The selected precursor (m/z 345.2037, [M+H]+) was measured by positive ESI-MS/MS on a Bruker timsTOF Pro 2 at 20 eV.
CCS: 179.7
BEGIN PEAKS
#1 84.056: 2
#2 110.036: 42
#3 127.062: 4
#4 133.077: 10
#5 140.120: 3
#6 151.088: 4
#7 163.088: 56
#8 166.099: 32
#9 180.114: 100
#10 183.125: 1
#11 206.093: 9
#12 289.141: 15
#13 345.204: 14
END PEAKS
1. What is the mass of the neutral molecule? 344.1961
2. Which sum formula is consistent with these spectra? C17H24N6O2
3. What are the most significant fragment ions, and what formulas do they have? 180.114 C9H14N3O+, 163.088 C9H11N2O+, 110.036 C4H4N3O+
4. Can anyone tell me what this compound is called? 3-(1-tert-butyl-1H-pyrazol-5-yl)-1-[4-(pyrimidin-2-yl)oxan-4-yl]urea
5. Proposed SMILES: CC(C)(C)n1nccc1NC(=O)NC1(c2ncccn2)CCOCC1
